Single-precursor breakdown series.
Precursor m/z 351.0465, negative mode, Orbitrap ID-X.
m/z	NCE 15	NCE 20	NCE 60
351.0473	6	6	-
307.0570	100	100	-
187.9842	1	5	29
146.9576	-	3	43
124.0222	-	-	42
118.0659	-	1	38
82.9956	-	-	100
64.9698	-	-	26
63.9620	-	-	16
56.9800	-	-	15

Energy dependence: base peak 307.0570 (C14H15N2O2S2-) at low CE -> 82.9956 (C4H3S-) at high CE.
1. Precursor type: [M-H]-
2. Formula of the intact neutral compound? C15H16N2O4S2
3. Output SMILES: O=C(O)c1cc(S(=O)(=O)N2CCN(c3ccccc3)CC2)cs1
